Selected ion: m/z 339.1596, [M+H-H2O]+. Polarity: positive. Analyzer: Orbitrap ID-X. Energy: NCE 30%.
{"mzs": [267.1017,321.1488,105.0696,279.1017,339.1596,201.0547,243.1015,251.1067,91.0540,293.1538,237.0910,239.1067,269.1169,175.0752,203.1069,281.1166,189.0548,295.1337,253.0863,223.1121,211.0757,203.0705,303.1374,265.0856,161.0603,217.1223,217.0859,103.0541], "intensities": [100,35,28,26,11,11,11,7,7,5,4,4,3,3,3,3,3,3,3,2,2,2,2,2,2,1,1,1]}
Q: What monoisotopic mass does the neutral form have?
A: 356.1624
Q: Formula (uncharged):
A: C21H24O5
Q: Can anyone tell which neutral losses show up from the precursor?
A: H2O (water) to 321.1488
Q: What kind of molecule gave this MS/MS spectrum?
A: Phenylpropanoids and polyketides / Stilbenes
Q: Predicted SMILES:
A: COc1cc(CCc2ccccc2)c(C(=O)O)c2c1CC(C(C)(C)O)O2
